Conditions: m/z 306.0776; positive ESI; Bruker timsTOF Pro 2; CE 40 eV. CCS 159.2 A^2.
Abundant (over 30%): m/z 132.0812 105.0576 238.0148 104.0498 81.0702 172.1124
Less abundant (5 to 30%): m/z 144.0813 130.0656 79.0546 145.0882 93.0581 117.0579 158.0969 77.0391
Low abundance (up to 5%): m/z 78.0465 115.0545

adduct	[M+H-H2O]+
formula	C13H16F3NO3S
smiles	O=S(=O)(c1ccccc1NCC1(O)CCCC1)C(F)(F)F
